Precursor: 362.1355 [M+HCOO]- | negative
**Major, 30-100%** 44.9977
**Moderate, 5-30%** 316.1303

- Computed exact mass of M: 317.1376
- Composition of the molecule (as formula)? C16H19N3O4
- Instrument: Orbitrap ID-X
- Energy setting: 20% (normalized)
